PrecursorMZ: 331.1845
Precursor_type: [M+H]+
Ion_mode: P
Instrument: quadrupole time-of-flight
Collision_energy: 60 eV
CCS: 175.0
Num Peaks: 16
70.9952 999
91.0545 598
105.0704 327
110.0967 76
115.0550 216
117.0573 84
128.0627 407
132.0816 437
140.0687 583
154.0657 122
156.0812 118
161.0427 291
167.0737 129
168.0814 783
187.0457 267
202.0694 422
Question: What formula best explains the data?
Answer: C19H26N2OS
Question: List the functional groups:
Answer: alcohol; tertiary amine; benzene ring; piperidine; thiazole
Question: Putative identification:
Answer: (5-methyl-1-{[2-(2-phenylethyl)-1,3-thiazol-4-yl]methyl}piperidin-3-yl)methanol
Question: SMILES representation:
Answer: CC1CC(CO)CN(Cc2csc(CCc3ccccc3)n2)C1
